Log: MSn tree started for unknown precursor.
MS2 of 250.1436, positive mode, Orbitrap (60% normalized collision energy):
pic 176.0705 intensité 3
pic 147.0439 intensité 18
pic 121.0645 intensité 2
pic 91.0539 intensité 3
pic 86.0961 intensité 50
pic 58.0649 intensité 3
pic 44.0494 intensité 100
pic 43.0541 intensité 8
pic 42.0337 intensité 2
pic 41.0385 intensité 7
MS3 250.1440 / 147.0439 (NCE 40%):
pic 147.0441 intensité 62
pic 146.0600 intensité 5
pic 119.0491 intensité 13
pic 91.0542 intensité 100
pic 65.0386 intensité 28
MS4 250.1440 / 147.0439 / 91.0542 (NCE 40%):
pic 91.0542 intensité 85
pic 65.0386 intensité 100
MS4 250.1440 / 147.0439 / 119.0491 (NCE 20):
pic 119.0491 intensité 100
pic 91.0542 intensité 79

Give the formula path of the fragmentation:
C14H20NO3+, minus C5H13NO gives C9H7O2+, minus C2O2 gives C7H7+
C14H20NO3+, minus C5H13NO gives C9H7O2+, minus CO gives C8H7O+
adduct: [M+H]+
formula: C14H19NO3
smiles: CCCN1CCOC2c3cc(O)ccc3OCC21
